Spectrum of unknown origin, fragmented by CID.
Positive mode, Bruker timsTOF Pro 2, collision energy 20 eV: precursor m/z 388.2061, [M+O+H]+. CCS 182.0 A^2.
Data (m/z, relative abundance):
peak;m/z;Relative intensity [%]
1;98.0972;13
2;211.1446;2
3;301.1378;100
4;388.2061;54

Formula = C21H29N3OS
Smiles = O=C(NCCc1csc2ccccc12)N1CCCC(N2CCCC2)CC1
